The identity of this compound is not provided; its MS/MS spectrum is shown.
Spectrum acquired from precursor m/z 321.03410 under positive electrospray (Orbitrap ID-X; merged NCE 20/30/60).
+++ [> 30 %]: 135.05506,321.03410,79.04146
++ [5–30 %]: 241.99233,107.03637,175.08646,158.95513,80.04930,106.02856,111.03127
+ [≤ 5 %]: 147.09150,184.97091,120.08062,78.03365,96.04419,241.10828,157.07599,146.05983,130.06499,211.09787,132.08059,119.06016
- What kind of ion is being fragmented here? [M+H]+
- Empirical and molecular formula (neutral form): C13H13BrN4O
- What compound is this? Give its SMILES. O=C(c1ccncc1)N1CC(Cn2cc(Br)cn2)C1
